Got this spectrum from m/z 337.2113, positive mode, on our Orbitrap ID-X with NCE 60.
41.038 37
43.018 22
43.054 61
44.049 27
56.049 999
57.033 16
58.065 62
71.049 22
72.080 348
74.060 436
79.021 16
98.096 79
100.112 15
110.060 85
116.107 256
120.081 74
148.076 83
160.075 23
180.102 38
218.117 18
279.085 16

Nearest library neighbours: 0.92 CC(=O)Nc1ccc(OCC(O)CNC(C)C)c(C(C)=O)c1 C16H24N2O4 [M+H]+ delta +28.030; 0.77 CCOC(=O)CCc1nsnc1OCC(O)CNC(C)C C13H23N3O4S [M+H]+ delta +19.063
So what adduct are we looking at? [M+H]+
What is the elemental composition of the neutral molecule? C18H28N2O4
What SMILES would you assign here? O=C(C)c1cc(NC(=O)CCC)ccc1OCC(O)CNC(C)C
Which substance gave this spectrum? acebutolol
